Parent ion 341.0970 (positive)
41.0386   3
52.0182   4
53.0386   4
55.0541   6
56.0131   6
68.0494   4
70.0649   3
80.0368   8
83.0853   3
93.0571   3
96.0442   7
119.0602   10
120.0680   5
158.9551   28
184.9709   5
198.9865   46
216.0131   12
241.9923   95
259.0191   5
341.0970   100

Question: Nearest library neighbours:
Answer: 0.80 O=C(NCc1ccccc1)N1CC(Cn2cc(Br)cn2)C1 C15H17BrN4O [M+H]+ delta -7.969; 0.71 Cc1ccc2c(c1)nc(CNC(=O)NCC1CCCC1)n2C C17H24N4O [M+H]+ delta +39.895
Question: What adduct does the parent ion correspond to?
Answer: [M+H]+
Question: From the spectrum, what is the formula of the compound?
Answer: C14H21BrN4O
Question: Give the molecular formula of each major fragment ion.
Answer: 241.9923 C8H9BrN3O+, 216.0131 C7H11BrN3+, 198.9865 C7H8BrN2+, 158.9551 C4H4BrN2+, 119.0602 C7H7N2+
Question: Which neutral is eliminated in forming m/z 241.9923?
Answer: C6H13N
Question: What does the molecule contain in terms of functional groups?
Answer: urea; pyrazole; aryl bromide
Question: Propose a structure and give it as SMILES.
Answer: O=C(NC1CCCCC1)N1CC(Cn2cc(Br)cn2)C1
Question: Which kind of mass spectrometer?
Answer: Orbitrap ID-X, MSn scans merged into one pseudo-MS2
Question: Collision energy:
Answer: stepped or merged NCE 20/40/45/60
